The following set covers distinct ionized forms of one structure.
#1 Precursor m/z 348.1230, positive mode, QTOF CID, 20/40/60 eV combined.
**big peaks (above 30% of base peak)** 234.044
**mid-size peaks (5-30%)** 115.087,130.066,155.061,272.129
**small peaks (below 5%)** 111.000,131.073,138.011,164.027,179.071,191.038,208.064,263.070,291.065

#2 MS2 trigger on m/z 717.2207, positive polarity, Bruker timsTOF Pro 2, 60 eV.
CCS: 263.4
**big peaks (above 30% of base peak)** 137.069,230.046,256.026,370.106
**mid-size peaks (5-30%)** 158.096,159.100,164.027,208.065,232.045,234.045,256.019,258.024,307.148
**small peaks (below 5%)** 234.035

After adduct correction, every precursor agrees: 347.1157 from 348.1230 as [M+H]+, 347.1157 from 717.2207 as [2M+Na]+.
Formula	C16H18ClN5O2
Fragments	from the [M+H]+ precursor, 263.070 C12H12ClN4O+, 234.044 C11H9ClN3O+, 191.038 C10H8ClN2+, 155.061 C10H7N2+, 115.087 C5H11N2O+
Smiles	C=CCNC(=O)CNC(=O)Nc1nn(-c2ccccc2Cl)cc1C
